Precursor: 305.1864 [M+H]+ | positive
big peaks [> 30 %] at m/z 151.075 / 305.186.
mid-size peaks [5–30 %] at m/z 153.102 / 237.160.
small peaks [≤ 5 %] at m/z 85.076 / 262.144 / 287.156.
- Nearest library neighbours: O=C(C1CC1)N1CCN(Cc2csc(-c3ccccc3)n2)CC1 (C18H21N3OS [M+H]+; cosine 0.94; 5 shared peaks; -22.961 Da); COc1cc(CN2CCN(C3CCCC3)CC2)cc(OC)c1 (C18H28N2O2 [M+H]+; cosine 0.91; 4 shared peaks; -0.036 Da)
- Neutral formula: C17H24N2O3
- Assigned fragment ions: 237.160 C13H21N2O2+; 153.102 C8H13N2O+; 151.075 C9H11O2+
- Can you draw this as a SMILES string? COc1cc(CN2CCN(C(=O)C3CC3)CC2)cc(OC)c1
- Compound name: 1-cyclopropanecarbonyl-4-[(3,5-dimethoxyphenyl)methyl]piperazine
- Instrument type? Orbitrap ID-X
- CE: NCE 20
